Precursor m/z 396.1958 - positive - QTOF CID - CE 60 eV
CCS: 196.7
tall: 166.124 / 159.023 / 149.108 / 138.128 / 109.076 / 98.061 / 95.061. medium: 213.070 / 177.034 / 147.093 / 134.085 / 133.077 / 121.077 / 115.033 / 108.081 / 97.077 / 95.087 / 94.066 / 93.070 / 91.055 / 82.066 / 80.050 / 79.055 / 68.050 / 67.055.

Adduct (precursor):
[M+H]+
What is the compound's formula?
C19H29N3O4S
RDBE:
7
Structure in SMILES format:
CCc1nc(S(=O)(=O)N2CC(C(=O)O)C(C3CCCC3)C2)cn1CC1CC1
